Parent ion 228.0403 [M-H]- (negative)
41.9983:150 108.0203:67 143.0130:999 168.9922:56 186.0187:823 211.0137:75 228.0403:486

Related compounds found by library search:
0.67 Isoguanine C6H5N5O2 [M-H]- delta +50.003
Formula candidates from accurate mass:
C6H16ClN3S2 (+0.7 ppm), C6H8ClN7O (-1.3 ppm), C11H10ClF2N (+2.6 ppm); 8 CHNOPSFCl formulas within 5 ppm
Assigned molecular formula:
C6H8ClN7O
Precursor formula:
C6H7ClN7O-
Enter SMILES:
c1(C(=O)N=C(N)N)nc(Cl)c(N)nc1N
Exam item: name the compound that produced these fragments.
Amiloride
Instrument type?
Orbitrap ID-X
CE:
NCE 20%
